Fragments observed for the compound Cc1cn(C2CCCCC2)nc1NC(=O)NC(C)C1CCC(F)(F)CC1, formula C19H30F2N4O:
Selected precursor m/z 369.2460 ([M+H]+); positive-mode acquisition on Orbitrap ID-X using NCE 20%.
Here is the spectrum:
369.2456 100
287.1681 96
267.1616 39
206.1289 10
141.0771 9
144.1183 5
180.1495 5
98.0712 3
